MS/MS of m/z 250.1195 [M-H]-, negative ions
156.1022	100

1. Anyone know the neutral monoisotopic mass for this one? 251.1270
2. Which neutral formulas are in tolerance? C10H19F2N3S (0.0 ppm), C12H17N3O3 (-0.9 ppm), C7H18ClN7O (+2.6 ppm)
3. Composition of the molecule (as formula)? C12H17N3O3
4. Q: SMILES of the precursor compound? O=C(O)CCC1CCN(C(=O)c2cn[nH]c2)CC1
5. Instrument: Orbitrap ID-X
6. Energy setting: 45% (normalized)
